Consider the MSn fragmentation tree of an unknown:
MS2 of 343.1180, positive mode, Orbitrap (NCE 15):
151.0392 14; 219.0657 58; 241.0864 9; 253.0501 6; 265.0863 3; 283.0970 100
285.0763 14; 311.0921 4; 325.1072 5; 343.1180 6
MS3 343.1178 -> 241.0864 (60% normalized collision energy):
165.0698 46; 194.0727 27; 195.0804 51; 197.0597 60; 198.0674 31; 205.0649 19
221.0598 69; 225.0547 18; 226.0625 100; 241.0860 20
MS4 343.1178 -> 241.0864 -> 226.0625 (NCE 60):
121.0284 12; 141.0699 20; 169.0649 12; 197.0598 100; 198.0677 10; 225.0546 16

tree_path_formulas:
C19H19O6+ -(C4H6O3)-> C15H13O3+ -(CH3)-> C14H10O3+
Q: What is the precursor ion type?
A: [M+H-H2O]+
Q: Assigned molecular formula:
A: C19H20O7
Q: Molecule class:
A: Benzofurans
Q: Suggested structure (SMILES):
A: COC(=O)C1C(CC(C)=O)C=CC(O)C12Oc1cc(C)cc(O)c1C2=O
